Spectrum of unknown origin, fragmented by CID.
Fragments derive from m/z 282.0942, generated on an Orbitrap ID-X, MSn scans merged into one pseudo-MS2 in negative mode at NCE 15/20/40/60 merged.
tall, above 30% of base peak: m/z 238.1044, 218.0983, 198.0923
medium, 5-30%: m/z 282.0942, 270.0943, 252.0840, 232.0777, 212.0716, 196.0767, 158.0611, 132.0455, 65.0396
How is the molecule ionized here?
[M-H]-
Monoisotopic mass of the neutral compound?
283.1020
Formula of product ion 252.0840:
C13H12F2NO2-
Give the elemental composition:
C14H15F2NO3
What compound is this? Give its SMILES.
CC(F)(F)C1(C(=O)Nc2cccc(CC(=O)O)c2)CC1
